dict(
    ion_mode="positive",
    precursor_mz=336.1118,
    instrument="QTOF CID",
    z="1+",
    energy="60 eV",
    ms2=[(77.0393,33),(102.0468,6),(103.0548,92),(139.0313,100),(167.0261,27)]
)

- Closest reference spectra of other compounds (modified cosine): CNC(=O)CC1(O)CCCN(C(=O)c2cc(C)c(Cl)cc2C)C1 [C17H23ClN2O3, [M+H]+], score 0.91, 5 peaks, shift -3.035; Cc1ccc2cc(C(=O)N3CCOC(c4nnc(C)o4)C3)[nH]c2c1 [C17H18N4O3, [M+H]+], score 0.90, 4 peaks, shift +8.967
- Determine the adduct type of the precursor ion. [M+H]+
- Exact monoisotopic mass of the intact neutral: 335.1037
- Possible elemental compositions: C12H19F2N5S2 (-1.4 ppm), C13H25Cl2F2NS (-2.3 ppm), C16H18ClN3O3 (+2.5 ppm), C11H18ClF4N3O2 (+6.4 ppm); 74 CHNOPSFCl formulas within 10 ppm
- Which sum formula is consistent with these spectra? C16H18ClN3O3
- Assigned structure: o1c(C2CCN(C(=O)c3cc(C)c(Cl)cc3C)CC2)n[nH]c1=O
- Name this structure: 5-[1-(4-chloro-2,5-dimethylbenzoyl)piperidin-4-yl]-2,3-dihydro-1,3,4-oxadiazol-2-one
